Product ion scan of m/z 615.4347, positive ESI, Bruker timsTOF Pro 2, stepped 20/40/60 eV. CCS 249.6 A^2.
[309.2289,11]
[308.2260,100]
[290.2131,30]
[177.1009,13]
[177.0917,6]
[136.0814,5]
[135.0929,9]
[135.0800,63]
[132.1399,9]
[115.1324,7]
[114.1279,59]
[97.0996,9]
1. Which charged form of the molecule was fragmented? [2M+H]+
2. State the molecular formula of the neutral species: C18H29NO3
3. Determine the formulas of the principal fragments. 308.2260 C18H30NO3+, 290.2131 C18H28NO2+, 135.0800 C9H11O+, 132.1399 C7H18NO+, 114.1279 C7H16N+
4. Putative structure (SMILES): CCC(NC(=O)CC(C)c1ccccc1OC)C(O)C(C)C
5. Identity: N-(4-hydroxy-5-methylhexan-3-yl)-3-(2-methoxyphenyl)butanamide
